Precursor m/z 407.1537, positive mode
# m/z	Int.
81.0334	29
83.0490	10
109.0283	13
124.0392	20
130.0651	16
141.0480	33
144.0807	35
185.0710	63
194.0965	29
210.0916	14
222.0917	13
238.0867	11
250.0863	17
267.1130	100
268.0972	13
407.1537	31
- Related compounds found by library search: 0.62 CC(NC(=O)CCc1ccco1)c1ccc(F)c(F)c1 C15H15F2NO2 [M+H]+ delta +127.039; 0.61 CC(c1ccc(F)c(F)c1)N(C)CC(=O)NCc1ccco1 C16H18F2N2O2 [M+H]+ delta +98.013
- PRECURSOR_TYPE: [M+H]+
- Formula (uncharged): C22H22N4O2S
- Telltale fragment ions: 130.0651 = indolylmethyl (quinolinium)
- Annotated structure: c12ccccc1c(CCNC(=O)c1ccc(CSc3nc(C)cc(C)n3)o1)c[nH]2
- MS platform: Orbitrap ID-X
- Energy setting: stepped or merged NCE 20/30/60
